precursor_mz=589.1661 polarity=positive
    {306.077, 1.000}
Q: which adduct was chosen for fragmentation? [2M+Na]+
Determine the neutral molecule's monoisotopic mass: 283.0878
Formula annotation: C13H17NO4S
Peak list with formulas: 306.077 C13H17NNaO4S+
MS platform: Bruker timsTOF Pro 2
Which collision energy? stepped 20/40/60 eV
Collision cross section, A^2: 238.1
